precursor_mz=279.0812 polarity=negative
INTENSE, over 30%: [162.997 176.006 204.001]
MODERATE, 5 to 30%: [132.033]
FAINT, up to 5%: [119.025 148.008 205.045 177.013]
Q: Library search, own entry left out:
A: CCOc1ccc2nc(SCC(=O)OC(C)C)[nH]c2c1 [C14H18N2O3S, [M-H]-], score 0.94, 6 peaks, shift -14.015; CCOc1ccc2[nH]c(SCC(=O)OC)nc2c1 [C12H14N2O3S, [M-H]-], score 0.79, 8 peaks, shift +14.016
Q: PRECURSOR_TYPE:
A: [M-H]-
Q: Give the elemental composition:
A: C13H16N2O3S
Q: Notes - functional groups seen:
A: ester; thioether; benzene ring; imidazole
Q: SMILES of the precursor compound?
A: CCOC(=O)CSc1nc2ccc(OCC)cc2[nH]1
Q: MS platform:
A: Bruker timsTOF Pro 2
Q: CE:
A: 40 eV
Q: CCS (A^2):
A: 168.1
